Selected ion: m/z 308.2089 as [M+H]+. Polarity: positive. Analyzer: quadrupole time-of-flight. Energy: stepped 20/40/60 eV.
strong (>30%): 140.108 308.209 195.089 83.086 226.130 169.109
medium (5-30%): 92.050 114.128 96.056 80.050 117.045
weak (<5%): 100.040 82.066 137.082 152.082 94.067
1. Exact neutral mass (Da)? 307.2008
2. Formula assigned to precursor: C15H26N5O2+
3. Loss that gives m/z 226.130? C6H10
4. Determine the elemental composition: C15H25N5O2
5. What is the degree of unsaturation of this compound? 6
6. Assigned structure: COC1CN(C(=O)N(C)C2CCCCC2)CC1c1c[nH]nn1
